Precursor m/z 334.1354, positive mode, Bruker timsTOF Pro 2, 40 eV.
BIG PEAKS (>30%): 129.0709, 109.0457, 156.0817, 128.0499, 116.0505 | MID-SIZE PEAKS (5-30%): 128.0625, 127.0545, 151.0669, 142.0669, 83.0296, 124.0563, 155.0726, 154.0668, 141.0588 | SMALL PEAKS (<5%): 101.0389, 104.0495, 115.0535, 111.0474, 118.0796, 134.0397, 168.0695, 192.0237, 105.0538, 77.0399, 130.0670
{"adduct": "[M+H]+", "formula": "C20H16FN3O", "diagnostic_ions": "109.0457 = fluorobenzyl", "smiles": "N#Cc1cccc(C2(c3nc(Cc4cccc(F)c4)no3)CCC2)c1"}
